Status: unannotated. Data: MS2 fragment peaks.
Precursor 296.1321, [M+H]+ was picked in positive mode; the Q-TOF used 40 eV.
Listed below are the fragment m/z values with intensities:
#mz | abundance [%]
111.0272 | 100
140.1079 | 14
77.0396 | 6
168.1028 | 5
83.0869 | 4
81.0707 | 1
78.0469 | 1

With [M+H]+ as the ion type, we get M = 296.1321 - 1.0073 = 295.1248.
For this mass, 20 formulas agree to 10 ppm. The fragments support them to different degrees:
C15H21NO3S +2.1 ppm, 100%
C10H16F3N5O2 -2.7 ppm, 100%
C12H19F2NO5 +5.7 ppm, 100%
The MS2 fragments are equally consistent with C15H21NO3S and with C10H16F3N5O2; C15H21NO3S is the formula (+2.1 ppm, RDBE 6).
Annotated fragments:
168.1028 C9H14NO2+, loss of C6H8OS
140.1079 C8H14NO+, loss of C7H8O2S
111.0272 C6H7S+, loss of C9H15NO3
83.0869 C6H11+, loss of C9H11NO3S
77.0396 C6H5+, loss of C9H17NO3S
Fragment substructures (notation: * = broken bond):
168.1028 *C(=O)C1CCCC(C(=O)N(*)C)C1
140.1079 *C1CCCC(C(=O)N(*)C)C1
111.0272 *C(C)c1cccs1
83.0869 *C1CCCC(*)C1
Assigned: 3-{methyl[1-(thiophen-2-yl)ethyl]carbamoyl}cyclohexane-1-carboxylic acid / C15H21NO3S / O=C(O)C1CCCC(C(=O)N(C)C(C)c2cccs2)C1
